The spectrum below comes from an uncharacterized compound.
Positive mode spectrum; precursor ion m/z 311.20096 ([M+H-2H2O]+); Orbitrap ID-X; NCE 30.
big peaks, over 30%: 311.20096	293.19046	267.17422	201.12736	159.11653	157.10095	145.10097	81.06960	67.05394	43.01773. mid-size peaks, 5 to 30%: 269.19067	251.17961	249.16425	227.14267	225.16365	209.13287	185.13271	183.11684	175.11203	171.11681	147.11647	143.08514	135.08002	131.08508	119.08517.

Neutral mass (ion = [M+H-2H2O]+): 311.20096 + 35.0139 = 346.2148 Da.
Formula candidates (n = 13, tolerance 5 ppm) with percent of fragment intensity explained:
C21H30O4 +1.2 ppm, 100%
C11H28F2N6O4 +2.3 ppm, 87%
C15H31N4O3P +4.1 ppm, 91%
Fragment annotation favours C21H30O4, with a +1.2 ppm error and RDBE of 7.
Annotated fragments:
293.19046 C21H25O+, loss of water (H2O)
267.17422 C19H23O+, loss of C2H4O
201.12736 C14H17O+, loss of C7H10O
159.11653 C12H15+, loss of C9H12O2
157.10095 C12H13+, loss of C9H14O2
81.06960 C6H9+, loss of C15H18O2
67.05394 C5H7+, loss of C16H20O2
What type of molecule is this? Steroids and steroid derivatives / Oxosteroids
Note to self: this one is CC(=O)C1=CCC2C3CC=C4CC(O)CC(O)C4(C)C3C(O)CC12C, C21H30O4.
